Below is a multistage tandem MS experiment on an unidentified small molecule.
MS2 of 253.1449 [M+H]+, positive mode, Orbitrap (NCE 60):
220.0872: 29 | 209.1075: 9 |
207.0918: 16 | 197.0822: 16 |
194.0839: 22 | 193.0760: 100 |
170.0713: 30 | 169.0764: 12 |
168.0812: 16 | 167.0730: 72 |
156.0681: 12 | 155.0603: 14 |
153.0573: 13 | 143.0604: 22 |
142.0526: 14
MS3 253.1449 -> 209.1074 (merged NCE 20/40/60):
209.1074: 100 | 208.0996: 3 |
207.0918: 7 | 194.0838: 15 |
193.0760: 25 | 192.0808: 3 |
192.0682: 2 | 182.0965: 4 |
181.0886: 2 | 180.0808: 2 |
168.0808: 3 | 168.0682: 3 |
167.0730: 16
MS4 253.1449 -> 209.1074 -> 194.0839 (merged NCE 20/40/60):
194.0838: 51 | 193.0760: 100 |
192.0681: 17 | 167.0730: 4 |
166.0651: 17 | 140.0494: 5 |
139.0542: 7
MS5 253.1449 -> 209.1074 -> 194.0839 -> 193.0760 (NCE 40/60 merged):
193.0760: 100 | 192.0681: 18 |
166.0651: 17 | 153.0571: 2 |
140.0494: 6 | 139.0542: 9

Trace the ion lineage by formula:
C15H17N4+ -(CH4N2)-> C14H13N2+ -(CH3)-> C13H10N2+ -(H)-> C13H9N2+
- So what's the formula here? C15H16N4
- Structure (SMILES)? CC1CCN(c2cccc(-n3cccn3)c2C#N)C1
